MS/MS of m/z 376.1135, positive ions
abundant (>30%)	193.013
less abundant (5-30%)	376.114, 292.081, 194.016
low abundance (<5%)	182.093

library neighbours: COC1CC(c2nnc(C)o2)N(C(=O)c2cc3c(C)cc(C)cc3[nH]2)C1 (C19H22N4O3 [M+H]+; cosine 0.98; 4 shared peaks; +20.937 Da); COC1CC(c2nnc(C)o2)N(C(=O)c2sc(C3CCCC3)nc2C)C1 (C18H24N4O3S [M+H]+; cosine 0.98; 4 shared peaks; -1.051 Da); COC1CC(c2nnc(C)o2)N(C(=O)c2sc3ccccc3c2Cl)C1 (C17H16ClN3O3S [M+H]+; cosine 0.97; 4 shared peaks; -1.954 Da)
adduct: [M+H]+
candidate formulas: C26H14FNO (+0.7 ppm), C18H18FN3O3S (+2.5 ppm), C18H15F2N3O4 (+8.4 ppm); 117 CHNOPSFCl formulas within 10 ppm
formula: C18H18FN3O3S
rdbe: 11
groups: amide, methoxy, benzene ring, pyrrolidine, thiophene, aryl fluoride
smiles: COC1CC(c2nnc(C)o2)N(C(=O)c2sc3ccc(F)cc3c2C)C1
instrument: Bruker timsTOF Pro 2
collision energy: 20 eV
ccs: 187.3
